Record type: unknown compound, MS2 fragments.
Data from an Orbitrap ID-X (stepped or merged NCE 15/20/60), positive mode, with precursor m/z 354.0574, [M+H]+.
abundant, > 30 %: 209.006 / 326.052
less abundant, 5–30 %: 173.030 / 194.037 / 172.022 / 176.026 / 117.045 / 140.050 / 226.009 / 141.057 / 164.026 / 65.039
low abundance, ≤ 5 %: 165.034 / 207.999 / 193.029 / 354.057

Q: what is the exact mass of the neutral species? 353.0502. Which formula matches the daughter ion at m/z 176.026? C10H7ClN+. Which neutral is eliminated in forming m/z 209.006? C7H5N4. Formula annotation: C17H12ClN5S. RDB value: 14. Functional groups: benzene ring; pyridine; aryl chloride. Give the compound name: 6-chloro-4-methyl-2-quinolinyl 1-phenyl-1H-tetraazol-5-yl sulfide. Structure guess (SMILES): Cc1cc(Sc2nnnn2-c2ccccc2)nc2ccc(Cl)cc12.
